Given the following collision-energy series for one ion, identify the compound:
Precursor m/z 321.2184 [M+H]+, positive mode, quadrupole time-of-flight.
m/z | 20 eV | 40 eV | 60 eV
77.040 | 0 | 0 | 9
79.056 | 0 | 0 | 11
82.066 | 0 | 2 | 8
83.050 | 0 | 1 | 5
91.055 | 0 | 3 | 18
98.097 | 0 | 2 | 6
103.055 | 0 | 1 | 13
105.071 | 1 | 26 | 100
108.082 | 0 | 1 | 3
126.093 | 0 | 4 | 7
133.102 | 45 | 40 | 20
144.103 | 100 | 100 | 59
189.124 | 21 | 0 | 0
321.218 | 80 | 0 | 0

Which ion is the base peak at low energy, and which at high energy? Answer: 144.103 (C7H14NO2+) and 105.071 (C8H9+), respectively.
Q: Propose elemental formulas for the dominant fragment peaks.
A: 189.124 C8H17N2O3+, 144.103 C7H14NO2+, 133.102 C10H13+, 105.071 C8H9+, 103.055 C8H7+, 91.055 C7H7+, 79.056 C6H7+
Q: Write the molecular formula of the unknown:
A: C18H28N2O3
Q: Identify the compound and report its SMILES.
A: OCC1CC(O)CN1C(C)C(=O)NC(C)c1ccc(CC)cc1
